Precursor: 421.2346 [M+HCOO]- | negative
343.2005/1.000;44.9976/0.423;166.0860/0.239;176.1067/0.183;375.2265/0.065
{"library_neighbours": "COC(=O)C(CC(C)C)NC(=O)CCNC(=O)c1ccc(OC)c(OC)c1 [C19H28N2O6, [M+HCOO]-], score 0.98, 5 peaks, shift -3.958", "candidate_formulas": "C21H32N2O4 (+0.5 ppm), C14H29F5N6 (-2.6 ppm), C15H33N6O3P (+3.2 ppm), C24H31F3 (-3.7 ppm), C20H37ClO4 (-4.4 ppm); 17 CHNOPSFCl formulas within 5 ppm", "formula": "C21H32N2O4", "fragments": "44.9976 CHO2-", "smiles": "COC(=O)C(CC(C)C)NC(=O)CCNC(=O)c1ccc(C(C)(C)C)cc1", "instrument": "Orbitrap ID-X", "collision_energy": "NCE 20"}
